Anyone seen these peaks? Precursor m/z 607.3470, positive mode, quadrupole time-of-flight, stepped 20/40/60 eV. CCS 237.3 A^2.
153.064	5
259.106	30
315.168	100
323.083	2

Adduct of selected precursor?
[2M+Na]+
Formula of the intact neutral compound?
C16H24N2O3
Assigned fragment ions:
315.168 C16H24N2NaO3+; 259.106 C12H16N2NaO3+; 153.064 C5H10N2NaO2+
Please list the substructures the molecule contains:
urea; benzene ring; morpholine
Proposed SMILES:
CC(C)(C)Oc1ccccc1CNC(=O)N1CCOCC1
